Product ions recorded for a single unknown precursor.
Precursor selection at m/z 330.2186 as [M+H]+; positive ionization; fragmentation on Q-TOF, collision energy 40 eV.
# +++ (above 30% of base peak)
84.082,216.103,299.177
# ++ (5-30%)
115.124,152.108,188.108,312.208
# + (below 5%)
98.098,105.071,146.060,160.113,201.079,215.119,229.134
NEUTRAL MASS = 329.2103
NEUTRAL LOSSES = H2O (water) to 312.208; CH5N (methylamine) to 299.177
FORMULA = C19H27N3O2
SMILES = CNCC1CCCN1C(=O)C1CCN(c2ccc(C)c(C)c2)C1=O
